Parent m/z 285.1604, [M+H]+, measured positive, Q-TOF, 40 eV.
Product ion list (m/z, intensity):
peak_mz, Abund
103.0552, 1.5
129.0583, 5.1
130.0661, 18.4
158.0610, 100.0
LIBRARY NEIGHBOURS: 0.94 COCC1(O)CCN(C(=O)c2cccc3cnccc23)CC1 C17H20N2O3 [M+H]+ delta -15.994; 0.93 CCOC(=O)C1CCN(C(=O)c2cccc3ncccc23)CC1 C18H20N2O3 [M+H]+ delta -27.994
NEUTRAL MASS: 284.1525
CANDIDATE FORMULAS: C11H26Cl2N4 (-1.2 ppm), C17H20N2O2 (+2.3 ppm), C12H21ClN6 (+5.3 ppm), C14H24N2O2S (-9.6 ppm); 23 CHNOPSFCl formulas within 10 ppm
FORMULA: C17H20N2O2
FRAGMENTS: 158.0610 C10H8NO+, 130.0661 C9H8N+, 129.0583 C9H7N+
RDBE: 9
SMILES: CC1CC(CO)CCN1C(=O)c1cccc2ncccc12
NAME: [(2S,4S)-2-methyl-1-(quinoline-5-carbonyl)piperidin-4-yl]methanol
